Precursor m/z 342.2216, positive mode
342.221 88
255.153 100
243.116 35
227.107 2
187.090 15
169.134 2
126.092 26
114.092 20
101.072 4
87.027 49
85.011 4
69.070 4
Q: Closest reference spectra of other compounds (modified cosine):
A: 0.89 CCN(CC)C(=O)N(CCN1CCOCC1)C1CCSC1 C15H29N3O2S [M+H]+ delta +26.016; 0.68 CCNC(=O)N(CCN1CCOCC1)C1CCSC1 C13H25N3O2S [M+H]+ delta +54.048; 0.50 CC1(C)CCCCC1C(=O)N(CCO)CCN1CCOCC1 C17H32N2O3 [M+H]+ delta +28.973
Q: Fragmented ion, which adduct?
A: [M+H]+
Q: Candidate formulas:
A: C14H32FN3O3S (-1.5 ppm), C17H31N3O2S (+1.8 ppm), C19H32ClNO2 (+6.3 ppm), C13H27N9S (+9.7 ppm); 25 CHNOPSFCl formulas within 10 ppm
Q: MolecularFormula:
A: C17H31N3O2S
Q: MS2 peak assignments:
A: 255.153 C13H23N2OS+; 243.116 C11H19N2O2S+; 187.090 C8H15N2OS+; 126.092 C7H12NO+; 114.092 C6H12NO+; 87.027 C4H7S+; 85.011 C4H5S+; 69.070 C5H9+
Q: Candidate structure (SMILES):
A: CN(C(=O)N(CCN1CCOCC1)C1CCSC1)C1CCCC1
Q: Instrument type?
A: Bruker timsTOF Pro 2
Q: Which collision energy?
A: 20/40/60 eV combined
Q: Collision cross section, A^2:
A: 184.1
